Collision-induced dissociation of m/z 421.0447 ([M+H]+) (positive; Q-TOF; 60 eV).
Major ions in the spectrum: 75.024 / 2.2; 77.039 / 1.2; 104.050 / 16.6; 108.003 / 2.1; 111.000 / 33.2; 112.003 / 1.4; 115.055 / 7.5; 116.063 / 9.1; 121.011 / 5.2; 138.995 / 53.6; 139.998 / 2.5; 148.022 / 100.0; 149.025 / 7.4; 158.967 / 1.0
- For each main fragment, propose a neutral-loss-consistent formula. 148.022 C8H6NS+, 111.000 C6H4Cl+
- Proposed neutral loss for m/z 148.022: C11H12ClNO3S
- Molecular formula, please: C19H17ClN2O3S2
- What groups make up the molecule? amide, benzene ring, thiazole, aryl chloride
- Connectivity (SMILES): c1ccc2nc(CN(C)C(=O)C3(S(=O)(=O)c4ccc(Cl)cc4)CC3)sc2c1
- Best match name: N-[(1,3-benzothiazol-2-yl)methyl]-1-(4-chlorobenzenesulfonyl)-N-methylcyclopropane-1-carboxamide
